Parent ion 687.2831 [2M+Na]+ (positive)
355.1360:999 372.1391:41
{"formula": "C14H19F3N4O2", "instrument": "Bruker timsTOF Pro 2", "collision_energy": "20 eV", "ccs": "254.0"}
